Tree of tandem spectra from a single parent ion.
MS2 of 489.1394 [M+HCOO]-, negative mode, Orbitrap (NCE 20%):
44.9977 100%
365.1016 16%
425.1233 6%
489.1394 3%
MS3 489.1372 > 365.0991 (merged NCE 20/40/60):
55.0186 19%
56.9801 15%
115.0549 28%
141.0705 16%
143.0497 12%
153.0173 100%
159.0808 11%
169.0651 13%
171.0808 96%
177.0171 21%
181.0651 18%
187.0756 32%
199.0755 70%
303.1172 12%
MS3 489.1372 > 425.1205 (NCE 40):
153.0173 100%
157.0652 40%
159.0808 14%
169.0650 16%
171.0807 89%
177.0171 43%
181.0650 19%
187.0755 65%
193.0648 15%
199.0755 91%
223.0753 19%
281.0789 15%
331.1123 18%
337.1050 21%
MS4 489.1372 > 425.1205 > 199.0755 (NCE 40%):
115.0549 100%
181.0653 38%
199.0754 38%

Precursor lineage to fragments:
C25H26FO7S- -(CH4O3)-> C24H22FO4S- -(C11H11FO2S)-> C13H11O2-
Q: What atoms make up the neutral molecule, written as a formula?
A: C24H25FO5S
Q: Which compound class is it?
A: Organooxygen compounds / Carbohydrates and carbohydrate conjugates
Q: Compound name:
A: Canagliflozin
Q: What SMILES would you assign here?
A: Cc1ccc(C2OC(CO)C(O)C(O)C2O)cc1Cc1ccc(-c2ccc(F)cc2)s1
